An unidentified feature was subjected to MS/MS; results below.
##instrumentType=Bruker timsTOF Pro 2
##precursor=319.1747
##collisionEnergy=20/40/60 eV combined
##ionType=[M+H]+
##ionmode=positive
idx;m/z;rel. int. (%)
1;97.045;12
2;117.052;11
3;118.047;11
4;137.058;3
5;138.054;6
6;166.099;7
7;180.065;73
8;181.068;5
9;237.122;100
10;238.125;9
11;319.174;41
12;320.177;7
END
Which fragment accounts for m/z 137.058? C6H8F3+. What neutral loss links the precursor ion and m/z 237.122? C4H6N2. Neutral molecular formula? C14H21F3N4O. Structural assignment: Cc1nccn1CCCNC(=O)N1CCC(C(F)(F)F)CC1.
